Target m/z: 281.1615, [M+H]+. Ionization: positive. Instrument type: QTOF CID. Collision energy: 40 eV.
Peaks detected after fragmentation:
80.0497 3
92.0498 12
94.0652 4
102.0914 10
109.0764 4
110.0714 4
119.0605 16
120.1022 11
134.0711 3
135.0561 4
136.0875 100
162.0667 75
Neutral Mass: 280.1535
Formula: C13H20N4O3
Smiles: CC(CO)(CO)CNC(=O)Nc1ccc(C2CC2)nn1
